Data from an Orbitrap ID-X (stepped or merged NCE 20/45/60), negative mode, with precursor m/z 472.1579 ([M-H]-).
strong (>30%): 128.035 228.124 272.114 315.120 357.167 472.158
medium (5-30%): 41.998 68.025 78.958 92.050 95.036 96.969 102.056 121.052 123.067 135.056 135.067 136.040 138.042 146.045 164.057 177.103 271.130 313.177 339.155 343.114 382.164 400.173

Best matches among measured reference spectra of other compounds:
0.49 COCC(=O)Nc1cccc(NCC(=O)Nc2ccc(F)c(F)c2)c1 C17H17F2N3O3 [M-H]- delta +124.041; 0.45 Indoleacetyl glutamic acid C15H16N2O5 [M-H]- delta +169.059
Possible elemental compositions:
C29H28FNS2 (+1.0 ppm), C17H33Cl2F4N3OS (-1.2 ppm), C20H23N7O7 (-1.5 ppm), C17H30ClF2N5O4S (-4.9 ppm); 131 CHNOPSFCl formulas within 5 ppm
Give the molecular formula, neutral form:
C20H23N7O7
Q: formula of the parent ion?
C20H22N7O7-
Major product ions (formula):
357.167 C17H21N6O3-, 343.114 C15H15N6O4-, 177.103 C10H13N2O-, 128.035 C5H6NO3-, 95.036 C3H3N4-
Structural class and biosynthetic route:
Alkaloids / Pseudoalkaloids
Groups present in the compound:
carboxylic acid, amide, aniline nitrogen, benzene ring, pyrimidine
Structure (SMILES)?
Nc1nc(=O)c2c([nH]1)NCC(CNc1ccc(C(=O)NC(CCC(=O)O)C(=O)O)cc1)N2C=O
Known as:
Calcium levofolinate
